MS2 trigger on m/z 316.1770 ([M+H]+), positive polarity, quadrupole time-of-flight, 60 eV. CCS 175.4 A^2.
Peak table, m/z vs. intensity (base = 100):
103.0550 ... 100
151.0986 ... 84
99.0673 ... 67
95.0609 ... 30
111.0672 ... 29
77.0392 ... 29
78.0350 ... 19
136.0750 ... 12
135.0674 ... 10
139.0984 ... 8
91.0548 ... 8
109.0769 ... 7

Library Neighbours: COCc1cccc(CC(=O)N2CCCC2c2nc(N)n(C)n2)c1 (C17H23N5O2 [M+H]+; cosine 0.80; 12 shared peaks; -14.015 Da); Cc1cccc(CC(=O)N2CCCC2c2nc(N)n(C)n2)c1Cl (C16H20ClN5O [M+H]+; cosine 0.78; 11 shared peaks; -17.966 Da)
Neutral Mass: 315.1695
Candidate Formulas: C16H21N5O2 (+0.6 ppm), C13H25ClF3N3 (+2.6 ppm), C11H22ClN9 (+3.3 ppm), C10H23F2N5O4 (-6.6 ppm), C9H26FN7S2 (+7.0 ppm); 23 CHNOPSFCl formulas within 10 ppm
Formula: C16H21N5O2
Fragments: 151.0986 C7H11N4+, 103.0550 C8H7+, 99.0673 C3H7N4+
Smiles: Cn1nc(C2CCCN2C(=O)C(CO)c2ccccc2)nc1N
Name: 1-[2-(5-amino-1-methyl-1H-1,2,4-triazol-3-yl)pyrrolidin-1-yl]-3-hydroxy-2-phenylpropan-1-one
